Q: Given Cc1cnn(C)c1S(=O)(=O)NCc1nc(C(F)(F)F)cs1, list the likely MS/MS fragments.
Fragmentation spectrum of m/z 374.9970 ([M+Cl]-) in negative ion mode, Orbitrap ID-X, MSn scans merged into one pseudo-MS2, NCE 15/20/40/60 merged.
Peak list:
strong (>30%): 81.9756 [C3NS-] 151.9787 [C4HF3NS-] 339.0202 [C10H10F3N4O2S2-]
medium (5-30%): 50.0034 131.9726 [C4F2NS-]
